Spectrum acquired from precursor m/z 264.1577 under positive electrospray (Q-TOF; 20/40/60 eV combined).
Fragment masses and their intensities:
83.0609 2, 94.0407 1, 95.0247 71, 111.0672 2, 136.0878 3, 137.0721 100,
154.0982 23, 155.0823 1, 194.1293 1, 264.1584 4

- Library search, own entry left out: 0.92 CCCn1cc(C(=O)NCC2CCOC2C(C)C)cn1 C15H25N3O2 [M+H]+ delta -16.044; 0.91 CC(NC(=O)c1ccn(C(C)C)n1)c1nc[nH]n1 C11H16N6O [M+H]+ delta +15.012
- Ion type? [M+H]+
- Based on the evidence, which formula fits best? C11H17N7O
- Give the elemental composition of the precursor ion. C11H18N7O+
- Assign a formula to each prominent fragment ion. 154.0982 C7H12N3O+, 137.0721 C7H9N2O+, 95.0247 C4H3N2O+
- Predicted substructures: amide; pyrazole
- Assigned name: 1-(propan-2-yl)-N-[2-(1H-1,2,3,4-tetrazol-5-yl)propan-2-yl]-1H-pyrazole-3-carboxamide
- Structure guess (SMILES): CC(C)n1ccc(C(=O)NC(C)(C)c2nnn[nH]2)n1
